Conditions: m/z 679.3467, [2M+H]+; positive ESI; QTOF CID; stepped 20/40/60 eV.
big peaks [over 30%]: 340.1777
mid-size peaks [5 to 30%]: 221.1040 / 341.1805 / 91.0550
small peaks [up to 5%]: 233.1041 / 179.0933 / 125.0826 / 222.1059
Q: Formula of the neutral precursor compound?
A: C18H21N5O2
Q: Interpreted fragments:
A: 340.1777 C18H22N5O2+; 221.1040 C10H13N4O2+; 91.0550 C7H7+
Q: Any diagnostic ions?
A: 91.0550 = benzyl/tropylium
Q: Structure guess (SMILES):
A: O=C(Nc1nncn1C1CC1)C1CCC(=O)N(Cc2ccccc2)C1
